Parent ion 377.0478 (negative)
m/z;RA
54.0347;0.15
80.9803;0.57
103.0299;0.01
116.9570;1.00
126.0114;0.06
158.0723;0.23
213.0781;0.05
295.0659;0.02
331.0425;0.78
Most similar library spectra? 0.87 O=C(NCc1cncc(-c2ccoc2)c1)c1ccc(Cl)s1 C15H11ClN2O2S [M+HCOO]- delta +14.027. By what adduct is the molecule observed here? [M+HCOO]-. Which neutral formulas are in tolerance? C15H13ClN4OS (-0.8 ppm), C9H12ClF3N4O4 (-1.0 ppm), C12H20Cl2FO3P (-4.6 ppm); 51 CHNOPSFCl formulas within 5 ppm. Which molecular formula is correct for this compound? C15H13ClN4OS. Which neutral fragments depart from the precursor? CH2O2 (formic acid from the adduct) to 331.0425. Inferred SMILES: Cn1nc(-c2ccncc2)cc1CNC(=O)c1ccc(Cl)s1. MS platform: Orbitrap ID-X, MSn scans merged into one pseudo-MS2. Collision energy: merged NCE 15/20/40/60.
